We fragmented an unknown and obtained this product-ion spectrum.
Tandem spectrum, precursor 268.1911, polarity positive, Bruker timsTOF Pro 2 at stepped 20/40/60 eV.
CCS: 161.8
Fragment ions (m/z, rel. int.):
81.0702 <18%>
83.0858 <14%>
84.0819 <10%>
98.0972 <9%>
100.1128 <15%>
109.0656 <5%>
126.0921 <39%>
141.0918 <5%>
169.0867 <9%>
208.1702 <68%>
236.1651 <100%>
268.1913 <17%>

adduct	[M+H]+
neutral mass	267.1834
fragments	236.1651 C14H22NO2+; 208.1702 C13H22NO+; 126.0921 C7H12NO+; 100.1128 C6H14N+; 98.0972 C6H12N+; 84.0819 C5H10N+; 83.0858 C6H11+; 81.0702 C6H9+
neutral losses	CH4O (methanol) to 236.1651
formula	C15H25NO3
rdbe	4
groups	ester, amide, methoxy, piperidine
smiles	COC(=O)C1CCCC(C(=O)N2CCCC(C)C2)C1
